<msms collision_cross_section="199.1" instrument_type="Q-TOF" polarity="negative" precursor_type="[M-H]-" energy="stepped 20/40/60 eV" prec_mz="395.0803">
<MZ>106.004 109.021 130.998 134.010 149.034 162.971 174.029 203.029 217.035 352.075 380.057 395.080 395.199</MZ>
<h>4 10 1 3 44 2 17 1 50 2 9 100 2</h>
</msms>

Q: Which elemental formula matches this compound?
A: C17H15F3N4O2S
Q: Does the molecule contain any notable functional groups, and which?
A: amide, methoxy, benzene ring, pyrazole, thiazole, trifluoromethyl
Q: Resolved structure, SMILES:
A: COc1ccc(-c2nc(NC(=O)c3cn(C)nc3C(F)(F)F)sc2C)cc1
